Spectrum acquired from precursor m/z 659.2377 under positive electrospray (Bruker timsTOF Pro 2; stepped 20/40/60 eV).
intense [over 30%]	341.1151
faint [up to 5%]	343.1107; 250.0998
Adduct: [2M+Na]+
Formula: C16H19ClN4O
Groups: amide, benzene ring, pyrrolidine, aryl chloride
Smiles: Cc1cc(C(=O)N2CCCC2Cn2ccnn2)c(C)cc1Cl
